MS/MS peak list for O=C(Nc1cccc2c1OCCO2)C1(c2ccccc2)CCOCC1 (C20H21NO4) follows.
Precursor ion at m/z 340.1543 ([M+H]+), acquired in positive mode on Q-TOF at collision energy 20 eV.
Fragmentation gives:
mass/charge: 91.055 117.071 131.086 143.086 152.071 161.097 340.155
I: 27 34 40 75 99 1000 129
annotation: [C7H7+] [C9H9+] [C10H11+] [C11H11+] [C8H10NO2+] [C11H13O+] [C20H22NO4+]
Collision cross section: 175.2
